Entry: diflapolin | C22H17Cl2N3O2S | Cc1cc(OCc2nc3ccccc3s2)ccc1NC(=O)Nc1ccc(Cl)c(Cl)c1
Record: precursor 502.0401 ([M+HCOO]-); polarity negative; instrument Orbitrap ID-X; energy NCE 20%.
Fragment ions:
121.053 [4]; 134.007 [11] C7H4NS-; 159.972 [100] C6H4Cl2N-; 295.054 [19]; 308.011 [6]; 456.033 [9] C22H16Cl2N3O2S-
